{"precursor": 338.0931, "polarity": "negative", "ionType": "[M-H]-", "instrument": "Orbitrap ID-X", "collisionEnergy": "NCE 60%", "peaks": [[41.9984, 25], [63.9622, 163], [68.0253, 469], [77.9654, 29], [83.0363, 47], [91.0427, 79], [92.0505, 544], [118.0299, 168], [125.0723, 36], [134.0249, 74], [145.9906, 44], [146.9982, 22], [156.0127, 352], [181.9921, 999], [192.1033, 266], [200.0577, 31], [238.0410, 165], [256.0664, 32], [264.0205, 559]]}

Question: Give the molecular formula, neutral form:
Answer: C13H17N5O4S
Question: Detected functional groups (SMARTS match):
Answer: sulfonamide; carbamate; benzene ring
Question: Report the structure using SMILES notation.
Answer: O=S(=O)(Nn1cnnc1)c1ccc(NC(=O)OCCCC)cc1
